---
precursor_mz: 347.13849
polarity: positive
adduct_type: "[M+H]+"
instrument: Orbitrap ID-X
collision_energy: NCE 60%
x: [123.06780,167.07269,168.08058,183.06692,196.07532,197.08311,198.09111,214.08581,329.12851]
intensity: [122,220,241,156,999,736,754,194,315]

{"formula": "C21H18N2O3", "smiles": "Cc1cccc(O)c1NC(=O)c1cncc(-c2ccc3c(c2)CCO3)c1"}
